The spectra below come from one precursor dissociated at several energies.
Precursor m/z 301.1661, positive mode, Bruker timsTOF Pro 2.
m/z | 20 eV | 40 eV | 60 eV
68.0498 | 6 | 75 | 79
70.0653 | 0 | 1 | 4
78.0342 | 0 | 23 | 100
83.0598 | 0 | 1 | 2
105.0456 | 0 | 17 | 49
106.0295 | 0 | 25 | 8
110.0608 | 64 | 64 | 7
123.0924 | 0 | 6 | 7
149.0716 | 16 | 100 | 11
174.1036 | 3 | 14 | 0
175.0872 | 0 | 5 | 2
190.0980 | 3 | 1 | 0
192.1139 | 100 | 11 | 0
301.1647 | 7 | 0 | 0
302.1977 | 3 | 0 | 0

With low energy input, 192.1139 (C10H14N3O+) is the prominent product ion; with high energy input, 78.0342 (C5H4N+) is.
adduct	[M+H]+
fragments	192.1139 C10H14N3O+; 174.1036 C10H12N3+; 149.0716 C8H9N2O+; 110.0608 C6H8NO+; 106.0295 C6H4NO+; 105.0456 C6H5N2+; 78.0342 C5H4N+; 68.0498 C4H6N+
formula	C16H20N4O2
smiles	Cc1noc(C)c1CN1CCN(C(=O)c2ccccn2)CC1
